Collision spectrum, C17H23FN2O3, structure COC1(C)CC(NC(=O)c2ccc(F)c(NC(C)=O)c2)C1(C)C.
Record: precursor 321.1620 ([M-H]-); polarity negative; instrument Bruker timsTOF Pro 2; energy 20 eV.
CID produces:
Dominant [> 30 %]: 301.156 [C17H21N2O3-] | Intermediate [5–30 %]: 269.130 [C16H17N2O2-]	321.162 [C17H22FN2O3-] | Minor [≤ 5 %]: 186.044 [C10H6N2O2-]	201.067 [C11H9N2O2-]
CCS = 184.4
